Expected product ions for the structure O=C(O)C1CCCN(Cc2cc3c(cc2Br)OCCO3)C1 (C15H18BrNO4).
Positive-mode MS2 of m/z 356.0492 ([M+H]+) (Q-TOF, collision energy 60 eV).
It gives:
- Large: 154.9500 [C6H4Br+] 200.9552 [C7H6BrO2+] 226.9707 [C9H8BrO2+]
- Medium: 75.0242 [C6H3+] 76.0320 [C6H4+] 91.0553 [C7H7+] 92.0631 [C7H8+] 120.0581 [C8H8O+] 170.9811 [C7H8Br+] 182.9446 [C7H4BrO+] 198.9759 [C8H8BrO+] 208.9602 [C9H6BrO+]
- Small: 94.0425 [C6H6O+] 102.0473 [C8H6+] 122.0372
CCS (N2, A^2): 170.1
